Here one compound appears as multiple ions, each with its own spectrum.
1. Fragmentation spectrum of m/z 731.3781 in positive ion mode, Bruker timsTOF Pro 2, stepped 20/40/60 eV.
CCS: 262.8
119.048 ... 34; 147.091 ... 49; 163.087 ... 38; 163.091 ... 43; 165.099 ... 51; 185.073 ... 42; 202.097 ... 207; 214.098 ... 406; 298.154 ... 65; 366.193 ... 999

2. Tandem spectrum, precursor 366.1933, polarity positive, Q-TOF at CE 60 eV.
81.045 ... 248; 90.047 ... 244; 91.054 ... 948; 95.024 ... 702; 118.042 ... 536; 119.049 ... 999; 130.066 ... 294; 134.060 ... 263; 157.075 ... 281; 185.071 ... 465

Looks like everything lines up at 365.1854 from 731.3781 as [2M+H]+, 365.1860 from 366.1933 as [M+H]+ neutral.
{"formula": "C20H23N5O2", "fragments": "from the [2M+H]+ precursor, 366.193 C20H24N5O2+; 298.154 C17H20N3O2+; 214.098 C12H12N3O+; 202.097 C11H12N3O+; 147.091 C9H11N2+", "smiles": "O=C(NCC1CCCOC1c1cn[nH]c1)c1cccc(Cn2ccnc2)c1"}
